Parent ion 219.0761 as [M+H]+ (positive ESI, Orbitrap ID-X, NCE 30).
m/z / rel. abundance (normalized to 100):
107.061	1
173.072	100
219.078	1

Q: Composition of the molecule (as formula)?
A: C11H10N2O3
Q: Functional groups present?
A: carboxylic acid; lactam; benzene ring
Q: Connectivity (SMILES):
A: O=C(O)CC1=NN(c2ccccc2)C(=O)C1
